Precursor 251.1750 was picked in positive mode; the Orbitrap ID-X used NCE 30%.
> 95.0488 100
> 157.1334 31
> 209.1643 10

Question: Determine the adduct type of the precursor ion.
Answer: [M+H-H2O]+
Question: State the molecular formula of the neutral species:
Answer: C14H24N2O3
Question: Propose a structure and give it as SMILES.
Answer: CC(=O)N1CCC(CN(C)C(=O)C2(O)CCCC2)C1
